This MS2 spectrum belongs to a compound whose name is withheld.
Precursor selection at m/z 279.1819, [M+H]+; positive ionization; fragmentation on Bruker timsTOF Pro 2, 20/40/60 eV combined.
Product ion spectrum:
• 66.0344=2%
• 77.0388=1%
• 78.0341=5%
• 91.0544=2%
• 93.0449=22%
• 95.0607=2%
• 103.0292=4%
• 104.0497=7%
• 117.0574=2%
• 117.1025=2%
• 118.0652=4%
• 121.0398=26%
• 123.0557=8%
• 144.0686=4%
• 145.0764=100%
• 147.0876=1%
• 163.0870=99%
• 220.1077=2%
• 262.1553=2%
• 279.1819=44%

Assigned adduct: [M+H]+. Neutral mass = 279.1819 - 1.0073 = 278.1746 Da.
Within 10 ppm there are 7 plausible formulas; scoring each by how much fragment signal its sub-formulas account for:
C14H22N4O2 +1.2 ppm, 99%
C11H23FN4O3 -2.9 ppm, 2%
C9H23ClN8 +4.3 ppm, 37%
C12H27N2O3P -4.7 ppm, 1%
C13H27ClN2O2 -5.3 ppm, 1%
Since C14H22N4O2 explains more fragment intensity than any rival, it was chosen (+1.2 ppm, RDBE 6).
Product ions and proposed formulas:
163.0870 C9H11N2O+, loss of C5H12N2O
145.0764 C9H9N2+, loss of C5H14N2O2
144.0686 C9H8N2+, loss of C5H15N2O2
123.0557 C6H7N2O+, loss of C8H16N2O
121.0398 C6H5N2O+, loss of C8H18N2O
104.0497 C7H6N+, loss of C7H17N3O2
103.0292 C6H3N2+, loss of C8H20N2O2
93.0449 C5H5N2+, loss of C9H18N2O2
78.0341 C5H4N+, loss of C9H19N3O2
Bond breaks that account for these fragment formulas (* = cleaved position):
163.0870 *C(=O)c1cccnc1NC(C)C
123.0557 *Nc1ncccc1C(*)=O
121.0398 *Nc1ncccc1C(*)=O
93.0449 *Nc1ncccc1*
This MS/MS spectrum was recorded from CC(C)Nc1ncccc1C(=O)N(CC(N)=O)C(C)C, which has the formula C14H22N4O2.
